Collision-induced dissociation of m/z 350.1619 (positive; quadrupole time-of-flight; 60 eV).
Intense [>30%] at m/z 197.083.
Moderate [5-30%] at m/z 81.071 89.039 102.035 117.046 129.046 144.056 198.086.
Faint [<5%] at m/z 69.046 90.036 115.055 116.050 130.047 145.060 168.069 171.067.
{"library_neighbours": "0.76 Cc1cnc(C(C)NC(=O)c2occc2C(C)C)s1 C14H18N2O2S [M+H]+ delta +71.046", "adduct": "[M+H]+", "formula": "C19H19N5O2", "fragments": "197.083 C11H9N4+, 171.067 C9H7N4+, 90.036 C6H4N+, 89.039 C7H5+, 81.071 C6H9+", "smiles": "CC(c1nc2c3ccccc3ncn2n1)N1C(=O)C2CCCCC2C1=O"}
